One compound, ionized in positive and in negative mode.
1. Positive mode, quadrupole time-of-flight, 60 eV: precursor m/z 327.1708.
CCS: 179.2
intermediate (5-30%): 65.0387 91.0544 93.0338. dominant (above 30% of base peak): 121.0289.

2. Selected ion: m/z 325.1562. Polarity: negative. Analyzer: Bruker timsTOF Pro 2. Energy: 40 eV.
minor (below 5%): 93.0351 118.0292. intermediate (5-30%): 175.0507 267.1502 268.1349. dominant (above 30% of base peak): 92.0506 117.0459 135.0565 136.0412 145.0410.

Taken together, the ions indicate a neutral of 326.1635 from 327.1708 as [M+H]+; 326.1635 from 325.1562 as [M-H]-.
Identify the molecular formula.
C19H22N2O3
Peak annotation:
from the [M+H]+ precursor, 121.0289 C7H5O2+, 93.0338 C6H5O+, 91.0544 C7H7+, 65.0387 C5H5+
Assigned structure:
C(=O)(NCC(CC)c1ccccc1)c1ccccc1OCC(N)=O
